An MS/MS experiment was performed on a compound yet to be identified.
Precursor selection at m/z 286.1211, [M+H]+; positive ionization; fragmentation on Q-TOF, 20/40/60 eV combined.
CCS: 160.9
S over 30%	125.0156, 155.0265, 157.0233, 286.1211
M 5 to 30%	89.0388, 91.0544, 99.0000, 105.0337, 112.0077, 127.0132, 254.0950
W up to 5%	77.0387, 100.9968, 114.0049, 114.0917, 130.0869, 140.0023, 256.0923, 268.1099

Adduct [M+H]+ -> M = 286.1211 - 1.0073 = 285.1138 Da
Only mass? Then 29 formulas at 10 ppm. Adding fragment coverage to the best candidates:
C9H17F2N3O5 +0.7 ppm, 46%
C14H20ClNO3 +2.3 ppm, 78%
C13H20NO4P +2.9 ppm, 42%
C8H15N9OS +6.3 ppm, 58%
m/z 130.0869 cannot arise from C8H15N9OS, but from C14H20ClNO3 it is readily C6H12NO2+.
Consensus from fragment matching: C14H20ClNO3 (+2.3 ppm error, RDBE 5).
Can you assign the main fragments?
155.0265 C8H8ClO+, loss of C6H13NO2
125.0156 C7H6Cl+, loss of C7H15NO3; chlorobenzyl
112.0077 C6H5Cl+, loss of C8H16NO3
105.0337 C7H5O+, loss of C7H16ClNO2
99.0000 C5H4Cl+, loss of C9H17NO3
91.0544 C7H7+, loss of C7H14ClNO3; benzyl/tropylium
89.0388 C7H5+, loss of C7H16ClNO3
Structure: COc1ccc(Cl)c(CN2CC(OC)CC2CO)c1 (C14H20ClNO3).
